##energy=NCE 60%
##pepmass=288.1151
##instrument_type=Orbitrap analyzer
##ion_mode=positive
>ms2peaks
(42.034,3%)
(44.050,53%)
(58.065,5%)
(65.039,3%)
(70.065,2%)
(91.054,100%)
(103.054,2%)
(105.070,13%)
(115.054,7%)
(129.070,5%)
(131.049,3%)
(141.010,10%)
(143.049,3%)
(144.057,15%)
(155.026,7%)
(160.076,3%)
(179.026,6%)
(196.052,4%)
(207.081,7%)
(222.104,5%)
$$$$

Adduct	[M+H]+
Neutral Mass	287.1077
Formula	C17H18ClNO
Diagnostic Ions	91.054 = benzyl/tropylium
Smiles	CN1CCc2cc(Cl)c(O)cc2C(c2ccccc2)C1
Name	UNII-UGT5535REQ
